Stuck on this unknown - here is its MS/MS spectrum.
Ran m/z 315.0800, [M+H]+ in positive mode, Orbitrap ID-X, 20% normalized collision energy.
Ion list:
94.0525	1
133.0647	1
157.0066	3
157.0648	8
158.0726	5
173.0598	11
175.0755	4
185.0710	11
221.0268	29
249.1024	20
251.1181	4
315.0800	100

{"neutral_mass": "314.0725", "precursor_ion": "C16H15N2O3S+", "fragments": "221.0268 C11H9O3S+; 158.0726 C11H10O+; 157.0648 C11H9O+; 157.0066 C5H5N2O2S+", "formula": "C16H14N2O3S", "rdbe": "11", "groups": "methoxy; aniline nitrogen; sulfonamide; benzene ring; pyridine", "smiles": "c1ccnc(NS(=O)(=O)c2ccc3cc(OC)ccc3c2)c1"}
